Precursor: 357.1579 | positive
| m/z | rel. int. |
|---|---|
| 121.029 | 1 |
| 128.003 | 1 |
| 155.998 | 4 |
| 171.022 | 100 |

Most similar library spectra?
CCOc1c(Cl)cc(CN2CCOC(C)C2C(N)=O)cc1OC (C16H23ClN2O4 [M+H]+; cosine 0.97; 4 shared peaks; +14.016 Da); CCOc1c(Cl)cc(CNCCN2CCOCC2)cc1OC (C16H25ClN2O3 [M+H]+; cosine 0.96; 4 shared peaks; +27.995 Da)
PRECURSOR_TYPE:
[M+H]+
MolecularFormula:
C17H25ClN2O4
Which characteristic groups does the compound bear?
amide; methoxy; tertiary amine; benzene ring; morpholine; aryl chloride
Putative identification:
(2R,3S)-4-[(3-chloro-5-methoxy-4-propoxyphenyl)methyl]-2-methylmorpholine-3-carboxamide
Please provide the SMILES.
CCCOc1c(Cl)cc(CN2CCOC(C)C2C(N)=O)cc1OC
Which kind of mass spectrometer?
Bruker timsTOF Pro 2
Collision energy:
40 eV
Collision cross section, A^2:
188.0
